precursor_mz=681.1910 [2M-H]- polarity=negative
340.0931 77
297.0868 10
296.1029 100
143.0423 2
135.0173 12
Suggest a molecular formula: C15H14F3N3O3
Key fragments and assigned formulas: 135.0173 C4H2F3N2-
Best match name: 2-(3-{2-[3-(trifluoromethyl)-1H-pyrazol-1-yl]propanamido}phenyl)acetic acid
SMILES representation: c1(NC(=O)C(C)n2ccc(C(F)(F)F)n2)cccc(CC(=O)O)c1
Instrument: Bruker timsTOF Pro 2
Collision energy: 20/40/60 eV combined
CCS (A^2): 246.1
